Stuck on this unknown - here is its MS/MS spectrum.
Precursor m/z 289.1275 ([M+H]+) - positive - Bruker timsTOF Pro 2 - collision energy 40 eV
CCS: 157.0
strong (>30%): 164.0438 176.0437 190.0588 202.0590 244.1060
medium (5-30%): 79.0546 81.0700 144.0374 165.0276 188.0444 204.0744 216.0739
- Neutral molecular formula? C12H15F3N4O
- Structure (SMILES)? CC1CCC(C(N)=O)CN1c1nccc(C(F)(F)F)n1
